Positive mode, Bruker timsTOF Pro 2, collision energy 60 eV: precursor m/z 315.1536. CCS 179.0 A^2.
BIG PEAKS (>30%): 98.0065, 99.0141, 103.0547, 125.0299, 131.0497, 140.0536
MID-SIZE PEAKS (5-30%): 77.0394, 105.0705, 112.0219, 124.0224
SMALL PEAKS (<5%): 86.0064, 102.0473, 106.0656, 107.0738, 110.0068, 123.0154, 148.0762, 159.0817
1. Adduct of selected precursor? [M+H]+
2. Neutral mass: 314.1453
3. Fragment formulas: 140.0536 C7H10NS+; 131.0497 C9H7O+; 125.0299 C6H7NS+; 124.0224 C6H6NS+; 112.0219 C5H6NS+; 105.0705 C8H9+; 103.0547 C8H7+; 77.0394 C6H5+
4. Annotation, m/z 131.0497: C9H7O+
5. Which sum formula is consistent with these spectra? C18H22N2OS
6. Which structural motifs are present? amide, benzene ring, thiazole
7. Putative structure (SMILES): c1csc(C(C)(CC)NC(=O)c2ccc(C3CCC3)cc2)n1
